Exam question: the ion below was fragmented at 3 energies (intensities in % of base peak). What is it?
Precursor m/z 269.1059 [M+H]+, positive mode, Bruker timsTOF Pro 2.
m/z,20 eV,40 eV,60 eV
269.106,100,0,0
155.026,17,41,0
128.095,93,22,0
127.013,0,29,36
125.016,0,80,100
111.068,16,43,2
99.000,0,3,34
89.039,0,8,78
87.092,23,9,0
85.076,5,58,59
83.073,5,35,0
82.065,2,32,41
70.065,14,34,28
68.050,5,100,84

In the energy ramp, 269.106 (C13H18ClN2O2+) starts as the base peak and 125.016 (C7H6Cl+) ends as it.
{"fragments": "155.026 C8H8ClO+; 128.095 C6H12N2O+; 125.016 C7H6Cl+; 111.068 C6H9NO+; 99.000 C5H4Cl+; 89.039 C7H5+; 87.092 C4H11N2+; 85.076 C4H9N2+", "formula": "C13H17ClN2O2", "smiles": "Cc1cc(Cl)ccc1OCC(=O)N1CCC(N)C1", "name": "1-(3-aminopyrrolidin-1-yl)-2-(4-chloro-2-methylphenoxy)ethan-1-one"}
